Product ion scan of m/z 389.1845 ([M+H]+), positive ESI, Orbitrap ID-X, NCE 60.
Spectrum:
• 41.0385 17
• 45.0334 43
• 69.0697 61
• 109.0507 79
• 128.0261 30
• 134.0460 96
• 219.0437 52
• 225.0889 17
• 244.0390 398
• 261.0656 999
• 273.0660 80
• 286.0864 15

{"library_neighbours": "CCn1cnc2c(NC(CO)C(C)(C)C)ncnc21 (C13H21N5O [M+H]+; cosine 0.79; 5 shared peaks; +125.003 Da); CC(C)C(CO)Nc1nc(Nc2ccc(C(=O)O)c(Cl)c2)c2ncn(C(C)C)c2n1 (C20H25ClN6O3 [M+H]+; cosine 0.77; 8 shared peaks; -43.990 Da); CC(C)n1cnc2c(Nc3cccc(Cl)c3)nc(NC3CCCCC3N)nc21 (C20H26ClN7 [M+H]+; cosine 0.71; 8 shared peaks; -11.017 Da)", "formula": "C19H25ClN6O", "fragments": "273.0660 C12H10ClN6+, 261.0656 C11H10ClN6+, 244.0390 C11H7ClN5+", "groups": "alcohol; aniline nitrogen; benzene ring; imidazole; pyrimidine; aryl chloride", "smiles": "CC(C)C(CO)Nc1nc(Nc2cccc(Cl)c2)c2ncn(C(C)C)c2n1", "name": "purvalanol A"}
